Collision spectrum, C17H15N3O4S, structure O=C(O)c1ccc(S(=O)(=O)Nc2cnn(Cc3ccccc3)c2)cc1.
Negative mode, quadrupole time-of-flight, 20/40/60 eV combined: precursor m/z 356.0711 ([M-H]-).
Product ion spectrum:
| m/z | rel. int. | ion |
|---|---|---|
| 77.0402 | 10 | C6H5- |
| 139.9941 | 8 | C4H2N3OS- |
| 141.0020 | 100 | C6H5O2S- |
| 167.0869 | 16 |  |
| 221.0269 | 44 |  |
| 231.0491 | 91 |  |
| 312.0818 | 45 | C16H14N3O2S- |
| 356.0716 | 69 | C17H14N3O4S- |
